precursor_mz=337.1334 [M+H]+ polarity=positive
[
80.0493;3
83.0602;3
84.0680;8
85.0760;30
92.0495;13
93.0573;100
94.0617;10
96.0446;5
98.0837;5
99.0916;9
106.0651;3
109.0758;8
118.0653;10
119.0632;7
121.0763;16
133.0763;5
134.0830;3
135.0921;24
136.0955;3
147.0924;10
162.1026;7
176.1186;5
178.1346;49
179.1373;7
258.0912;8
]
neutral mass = 336.1256
formula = C15H20N4O3S
fragments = 178.1346 C10H16N3+; 93.0573 C6H7N+; 85.0760 C4H9N2+
groups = tertiary amine, sulfonamide, pyridine, piperazine
smiles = Cc1cc(CS(=O)(=O)N2CCN(Cc3ccccn3)CC2)no1
instrument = Bruker timsTOF Pro 2
collision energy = 40 eV
ccs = 175.8
